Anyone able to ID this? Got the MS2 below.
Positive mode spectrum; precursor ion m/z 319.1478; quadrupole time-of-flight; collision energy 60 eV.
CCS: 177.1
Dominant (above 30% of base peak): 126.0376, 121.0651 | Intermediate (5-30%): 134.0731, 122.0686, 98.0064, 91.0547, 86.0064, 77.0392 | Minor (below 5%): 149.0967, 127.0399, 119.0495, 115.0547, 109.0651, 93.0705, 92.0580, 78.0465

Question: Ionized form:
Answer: [M+H]+
Question: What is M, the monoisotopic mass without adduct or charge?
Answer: 318.1402
Question: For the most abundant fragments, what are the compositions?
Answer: 149.0967 C10H13O+; 134.0731 C9H10O+; 126.0376 C6H8NS+; 121.0651 C8H9O+; 91.0547 C7H7+; 86.0064 C3H4NS+; 78.0465 C6H6+; 77.0392 C6H5+
Question: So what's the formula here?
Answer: C17H22N2O2S
Question: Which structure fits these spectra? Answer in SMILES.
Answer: CCC(C(=O)NC(C)(C)c1nccs1)c1ccc(OC)cc1
Question: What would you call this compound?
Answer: 2-(4-methoxyphenyl)-N-[2-(1,3-thiazol-2-yl)propan-2-yl]butanamide
